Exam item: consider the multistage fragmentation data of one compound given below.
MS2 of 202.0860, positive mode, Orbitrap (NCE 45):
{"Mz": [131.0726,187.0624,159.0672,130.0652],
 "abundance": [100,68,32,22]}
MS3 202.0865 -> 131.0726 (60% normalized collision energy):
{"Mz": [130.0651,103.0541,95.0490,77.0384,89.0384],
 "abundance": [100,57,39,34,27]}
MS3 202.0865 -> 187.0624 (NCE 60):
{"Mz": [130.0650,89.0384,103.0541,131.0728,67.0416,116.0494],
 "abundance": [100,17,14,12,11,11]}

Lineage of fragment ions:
C12H12NO2+ -(C3H3O2)-> C9H9N+
C12H12NO2+ -(CH3)-> C11H9NO2+
Adduct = [M+H-H2O]+
Formula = C12H13NO3
Smiles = COc1ccc2c(c1)c(C(=O)O)c(C)n2C
Name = 5-Methoxy-1,2-dimethyl-1H-indole-3-carboxylic acid
